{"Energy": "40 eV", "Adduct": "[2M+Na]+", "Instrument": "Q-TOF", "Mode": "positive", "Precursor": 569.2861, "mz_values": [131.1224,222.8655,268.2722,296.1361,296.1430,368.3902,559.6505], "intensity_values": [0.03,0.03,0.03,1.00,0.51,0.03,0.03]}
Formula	C15H19N3O2
Smiles	c12n[nH]cc1cc(C)cc2C(=O)N1CCCC1(C)CO
